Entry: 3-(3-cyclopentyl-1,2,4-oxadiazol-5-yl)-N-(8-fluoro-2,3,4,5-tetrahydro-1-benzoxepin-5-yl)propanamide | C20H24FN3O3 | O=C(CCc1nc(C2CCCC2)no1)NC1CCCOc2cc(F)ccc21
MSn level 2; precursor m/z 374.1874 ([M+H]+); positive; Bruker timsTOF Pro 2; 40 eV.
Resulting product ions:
109.0455 <27> / 117.0710 <2> / 125.0405 <12> / 137.0771 <16> / 165.0719 <100>
